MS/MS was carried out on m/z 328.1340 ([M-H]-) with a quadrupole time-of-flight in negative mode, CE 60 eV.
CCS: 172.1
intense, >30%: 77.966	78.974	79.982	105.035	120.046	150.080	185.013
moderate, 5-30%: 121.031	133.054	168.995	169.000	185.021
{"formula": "C14H23N3O4S", "groups": "methoxy, sulfonamide, urea, benzene ring", "smiles": "O=S(N)(=O)c1cc(CCNC(=O)NC(C)(C)C)ccc1OC"}
